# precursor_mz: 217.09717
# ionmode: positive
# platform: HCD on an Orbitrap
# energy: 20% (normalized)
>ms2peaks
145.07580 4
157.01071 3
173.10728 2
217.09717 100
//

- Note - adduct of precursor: [M+H]+
- exact_mass_neutral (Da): 216.0899
- So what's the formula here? C12H12N2O2
- Fragmentation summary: 145.07580 C9H9N2+
- Structure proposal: c1ccc(-c2nccn2C(C)C(=O)O)cc1
- Name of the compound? 2-(2-phenyl-1H-imidazol-1-yl)propanoic acid
